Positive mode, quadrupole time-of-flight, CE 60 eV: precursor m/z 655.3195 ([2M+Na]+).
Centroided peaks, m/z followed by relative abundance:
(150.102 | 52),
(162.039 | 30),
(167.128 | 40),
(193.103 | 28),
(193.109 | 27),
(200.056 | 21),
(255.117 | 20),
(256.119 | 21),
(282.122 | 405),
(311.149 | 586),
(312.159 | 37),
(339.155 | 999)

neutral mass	316.1648
precursor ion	C30H40N12NaO4+
fragments	339.155 C15H20N6NaO2+
formula	C15H20N6O2
rdbe	9
groups	urea, benzene ring
smiles	Cn1nnc(CNC(=O)N2Cc3ccccc3OC(C)(C)C2)n1
